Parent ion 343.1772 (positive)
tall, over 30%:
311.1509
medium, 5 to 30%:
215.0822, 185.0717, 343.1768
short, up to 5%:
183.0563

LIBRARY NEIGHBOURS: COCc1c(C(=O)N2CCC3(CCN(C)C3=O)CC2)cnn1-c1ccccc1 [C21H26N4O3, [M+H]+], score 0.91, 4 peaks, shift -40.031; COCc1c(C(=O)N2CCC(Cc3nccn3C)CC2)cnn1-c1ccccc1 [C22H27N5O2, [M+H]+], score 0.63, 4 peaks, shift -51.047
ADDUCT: [M+H]+
NEUTRAL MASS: 342.1692
FORMULA: C18H22N4O3
FRAGMENTS: 311.1509 C17H19N4O2+; 215.0822 C12H11N2O2+; 185.0717 C11H9N2O+
SMILES: C1C(C(N)=O)C(C)CN1C(=O)c1cnn(-c2ccccc2)c1COC
NAME: (3S,4S)-1-[5-(methoxymethyl)-1-phenyl-1H-pyrazole-4-carbonyl]-4-methylpyrrolidine-3-carboxamide
INSTRUMENT: Bruker timsTOF Pro 2
COLLISION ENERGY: 20 eV
CCS: 182.9
